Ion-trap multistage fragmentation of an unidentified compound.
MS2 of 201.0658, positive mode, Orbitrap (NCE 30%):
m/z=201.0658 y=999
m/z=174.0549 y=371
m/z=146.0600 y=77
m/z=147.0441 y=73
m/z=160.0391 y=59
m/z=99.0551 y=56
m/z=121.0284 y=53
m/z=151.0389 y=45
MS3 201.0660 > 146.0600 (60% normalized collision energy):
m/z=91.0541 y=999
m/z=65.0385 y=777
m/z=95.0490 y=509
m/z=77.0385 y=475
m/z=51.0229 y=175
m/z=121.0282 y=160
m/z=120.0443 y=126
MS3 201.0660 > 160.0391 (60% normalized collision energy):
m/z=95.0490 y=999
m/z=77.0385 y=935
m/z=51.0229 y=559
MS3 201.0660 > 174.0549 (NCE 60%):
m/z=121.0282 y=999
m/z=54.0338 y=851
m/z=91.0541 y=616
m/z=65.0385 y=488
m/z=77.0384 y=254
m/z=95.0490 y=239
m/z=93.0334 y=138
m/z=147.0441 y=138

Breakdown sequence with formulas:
C11H9N2O2+ -(C2HNO)-> C9H8NO+
C11H9N2O2+ -(C2H3N)-> C9H6NO2+
C11H9N2O2+ -(CHN)-> C10H8NO2+
adduct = [M+H-H2O]+
formula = C11H10N2O3
smiles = Cn1cc(Oc2ccccc2C(=O)O)cn1
